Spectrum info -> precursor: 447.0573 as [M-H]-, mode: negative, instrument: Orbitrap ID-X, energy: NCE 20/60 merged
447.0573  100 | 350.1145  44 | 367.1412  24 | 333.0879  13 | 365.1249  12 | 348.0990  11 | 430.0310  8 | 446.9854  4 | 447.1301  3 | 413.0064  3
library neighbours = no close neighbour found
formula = C20H16N8Se
precursor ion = C20H15N8Se-
neutral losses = H3N (ammonia) to 430.0310
smiles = N=C(N)c1ccc2nc(-c3ccc(-c4nc5ccc(C(=N)N)cc5[nH]4)[se]3)[nH]c2c1
